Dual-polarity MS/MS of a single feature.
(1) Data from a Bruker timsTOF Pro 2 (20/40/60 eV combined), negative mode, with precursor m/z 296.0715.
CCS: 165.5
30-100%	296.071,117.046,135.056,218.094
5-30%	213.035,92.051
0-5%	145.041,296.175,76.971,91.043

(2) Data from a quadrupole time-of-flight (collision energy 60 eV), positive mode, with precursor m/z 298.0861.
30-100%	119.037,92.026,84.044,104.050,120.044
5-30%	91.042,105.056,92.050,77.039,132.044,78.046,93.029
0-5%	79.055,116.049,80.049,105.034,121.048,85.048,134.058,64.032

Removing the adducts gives 297.0788 from 296.0715 as [M-H]-, 297.0788 from 298.0861 as [M+H]+.
Q: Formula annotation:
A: C12H15N3O4S
Q: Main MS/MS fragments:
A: from the [M+H]+ precursor, 120.044 C7H6NO+, 119.037 C7H5NO+, 104.050 C7H6N+, 91.042 C6H5N+, 84.044 C4H6NO+
Q: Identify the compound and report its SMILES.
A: CS(=O)(=O)Nc1ccccc1C(=O)NC1CNC(=O)C1
